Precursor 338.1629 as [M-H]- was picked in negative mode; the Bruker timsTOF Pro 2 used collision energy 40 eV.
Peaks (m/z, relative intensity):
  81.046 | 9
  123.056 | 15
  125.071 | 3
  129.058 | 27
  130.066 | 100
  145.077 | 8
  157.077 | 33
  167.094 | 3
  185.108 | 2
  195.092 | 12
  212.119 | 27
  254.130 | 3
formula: C18H21N5O2
groups: amide, tertiary amine, benzene ring, indole, pyrrolidine
smiles: CC(=O)NC1(c2nc(C)no2)CCN(Cc2cccc3cc[nH]c23)C1
